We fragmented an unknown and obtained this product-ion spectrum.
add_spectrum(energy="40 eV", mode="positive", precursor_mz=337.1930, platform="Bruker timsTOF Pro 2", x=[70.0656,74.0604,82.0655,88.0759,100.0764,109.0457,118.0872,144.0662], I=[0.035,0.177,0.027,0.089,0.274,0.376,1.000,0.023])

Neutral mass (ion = [M+H]+): 337.1930 - 1.0073 = 336.1857 Da.
Got 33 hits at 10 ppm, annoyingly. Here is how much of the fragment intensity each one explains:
C15H26F2N2O4 -1.0 ppm, 100%
C18H25FN2O3 +2.4 ppm, 100%
C12H26FN6O2P +5.5 ppm, 100%
C11H22F2N8O2 +7.0 ppm, 100%
The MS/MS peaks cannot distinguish C18H25FN2O3 from C15H26F2N2O4. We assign C18H25FN2O3 (+2.4 ppm error, RDBE 7).
MS2 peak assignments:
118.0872 C5H12NO2+, loss of C13H14FNO
109.0457 C7H6F+, loss of C11H20N2O3; fluorobenzyl
100.0764 C5H10NO+, loss of C13H16FNO2; methylene-morpholinium
88.0759 C4H10NO+, loss of C14H16FNO2
74.0604 C3H8NO+, loss of C15H18FNO2
70.0656 C4H8N+, loss of C14H18FNO3
Fragment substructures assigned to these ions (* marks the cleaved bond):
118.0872 *N1CCOC(CO)C1
100.0764 *CC1CN(*)CCO1
88.0759 *C1CN(*)CCO1
In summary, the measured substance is O=C(NCC1(c2ccc(F)cc2)CCCC1)N1CCOC(CO)C1, of composition C18H25FN2O3.
